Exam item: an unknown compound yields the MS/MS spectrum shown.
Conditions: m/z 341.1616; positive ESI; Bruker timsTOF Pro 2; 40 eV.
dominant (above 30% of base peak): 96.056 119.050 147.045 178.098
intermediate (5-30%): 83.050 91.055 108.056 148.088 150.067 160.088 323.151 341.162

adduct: [M+H]+
precursor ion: C18H21N4O3+
formula: C18H20N4O3
rdbe: 11
smiles: O1Cc2ccc(C(=O)NC3CCOCC3Nc3ccncn3)cc2C1
name: N-[(3S,4S)-3-[(pyrimidin-4-yl)amino]oxan-4-yl]-1,3-dihydro-2-benzofuran-5-carboxamide
